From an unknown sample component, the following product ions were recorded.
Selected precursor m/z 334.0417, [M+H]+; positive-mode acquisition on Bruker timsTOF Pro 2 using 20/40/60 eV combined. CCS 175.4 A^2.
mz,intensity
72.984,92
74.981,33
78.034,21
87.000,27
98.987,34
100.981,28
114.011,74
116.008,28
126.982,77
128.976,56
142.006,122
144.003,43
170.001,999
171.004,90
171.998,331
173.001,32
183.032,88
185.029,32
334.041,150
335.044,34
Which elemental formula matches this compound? C15H12ClN3O2S
Give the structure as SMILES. COc1ncc(C(=O)N(C)c2nc3ccccc3s2)cc1Cl
